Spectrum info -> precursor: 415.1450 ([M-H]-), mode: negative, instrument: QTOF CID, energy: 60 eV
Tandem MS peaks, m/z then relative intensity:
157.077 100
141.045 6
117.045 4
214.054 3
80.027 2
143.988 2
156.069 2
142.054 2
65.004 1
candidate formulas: C20H24N4O4S (+1.1 ppm), C18H29ClF3O3P (+6.7 ppm), C16H28Cl2F2N4O2 (-8.3 ppm); 170 CHNOPSFCl formulas within 10 ppm
formula: C20H24N4O4S
precursor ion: C20H23N4O4S-
smiles: Cc1oc(C(=O)NC(C)(C)c2nc3ccccc3[nH]2)cc1S(=O)(=O)N1CCCC1
